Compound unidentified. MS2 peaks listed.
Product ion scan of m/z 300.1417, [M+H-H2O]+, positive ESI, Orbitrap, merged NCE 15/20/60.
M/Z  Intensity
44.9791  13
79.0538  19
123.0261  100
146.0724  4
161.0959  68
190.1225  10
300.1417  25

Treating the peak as [M+H-H2O]+ leaves a neutral of 300.1417 + 17.0033 = 317.1450 Da.
5 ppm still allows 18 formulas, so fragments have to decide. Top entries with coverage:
C18H23NO2S +0.1 ppm, 100%
C15H24FNO3S -3.5 ppm, 100%
C11H20FN7OS +5.0 ppm, 62%
Candidate C18H23NO2S preferred (+0.1 ppm, RDBE 8); candidates such as C15H24FNO3S achieve the same coverage only with more heteroatom kinds.
Major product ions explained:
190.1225 C12H16NO+, loss of C6H6S
161.0959 C11H13O+, loss of C7H9NS
146.0724 C10H10O+, loss of C8H12NS
123.0261 C7H7S+, loss of C11H15NO
79.0538 C6H7+, loss of C12H15NOS
Cleavage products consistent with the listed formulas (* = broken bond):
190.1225 *CNC(=O)c1ccc(C(C)(C)C)cc1
161.0959 *C(=O)c1ccc(C(C)(C)C)cc1
123.0261 *CCC(*)c1cccs1
79.0538 *c1ccc(*)cc1
The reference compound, CC(C)(C)c1ccc(C(=O)NCCC(O)c2cccs2)cc1, has the formula C18H23NO2S.
